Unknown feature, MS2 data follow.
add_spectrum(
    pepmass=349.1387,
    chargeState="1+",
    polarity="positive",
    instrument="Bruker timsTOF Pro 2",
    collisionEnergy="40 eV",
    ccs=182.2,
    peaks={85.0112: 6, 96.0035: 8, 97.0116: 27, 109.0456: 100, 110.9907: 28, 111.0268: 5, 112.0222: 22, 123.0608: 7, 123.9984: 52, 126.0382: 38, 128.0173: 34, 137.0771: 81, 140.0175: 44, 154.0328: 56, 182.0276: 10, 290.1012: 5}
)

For [M+H]+ the neutral molecule weighs 349.1387 - 1.0073 = 348.1314.
For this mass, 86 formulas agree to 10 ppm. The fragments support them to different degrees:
C11H21FN8S2 -0.1 ppm, 100%
C15H22F2N2O3S -1.4 ppm, 100%
C18H21FN2O2S +1.9 ppm, 100%
C8H19F3N8O2S +3.0 ppm, 97%
C13H22ClFN6S +4.3 ppm, 100%
C18H21FN2O2S and C11H21FN8S2 tie on the fragments. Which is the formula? C18H21FN2O2S (+1.9 ppm, RDBE 9).
Given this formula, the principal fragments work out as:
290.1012 C16H17FNOS+, loss of C2H5NO
182.0276 C8H8NO2S+, loss of C10H14FN
137.0771 C9H10F+, loss of C9H12N2O2S
123.0608 C8H8F+, loss of C10H14N2O2S
109.0456 C7H6F+, loss of C11H16N2O2S; fluorobenzyl
85.0112 C4H5S+, loss of C14H17FN2O2
Our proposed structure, CC(=O)NCc1ccc(C(=O)NCC(C)(C)c2ccc(F)cc2)s1, matches the formula C18H21FN2O2S.
